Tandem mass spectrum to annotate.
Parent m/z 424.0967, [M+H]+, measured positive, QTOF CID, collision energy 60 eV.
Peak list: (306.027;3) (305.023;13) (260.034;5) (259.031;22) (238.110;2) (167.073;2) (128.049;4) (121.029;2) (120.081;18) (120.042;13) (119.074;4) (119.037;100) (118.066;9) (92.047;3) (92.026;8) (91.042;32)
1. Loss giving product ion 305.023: C8H9N
2. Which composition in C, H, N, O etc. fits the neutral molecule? C21H17N3O5S
3. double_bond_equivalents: 15
4. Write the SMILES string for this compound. O=C(c1ccc(NS(=O)(=O)c2cccc([N+](=O)[O-])c2)cc1)N1CCc2ccccc21
